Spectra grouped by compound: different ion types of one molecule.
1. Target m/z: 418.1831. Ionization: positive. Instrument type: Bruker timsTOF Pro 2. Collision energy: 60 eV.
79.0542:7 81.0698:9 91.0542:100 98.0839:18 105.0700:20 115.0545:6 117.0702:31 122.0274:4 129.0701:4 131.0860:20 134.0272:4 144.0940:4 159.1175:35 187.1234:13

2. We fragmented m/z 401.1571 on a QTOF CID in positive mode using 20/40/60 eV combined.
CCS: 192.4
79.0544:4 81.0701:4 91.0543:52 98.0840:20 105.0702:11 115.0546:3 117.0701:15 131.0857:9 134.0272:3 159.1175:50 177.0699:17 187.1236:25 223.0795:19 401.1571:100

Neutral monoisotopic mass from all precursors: 400.1493 from 418.1831 as [M+NH4]+; 400.1498 from 401.1571 as [M+H]+.
Formula: C18H28N2O4S2
Fragments: from the [M+NH4]+ precursor, 159.1175 C12H15+; 131.0860 C10H11+; 117.0702 C9H9+; 105.0700 C8H9+; 91.0542 C7H7+
Smiles: CS(=O)(=O)N1CCCN(S(=O)(=O)c2ccc(C3CCCCC3)cc2)CC1
Name: 1-(4-cyclohexylbenzenesulfonyl)-4-methanesulfonyl-1,4-diazepane
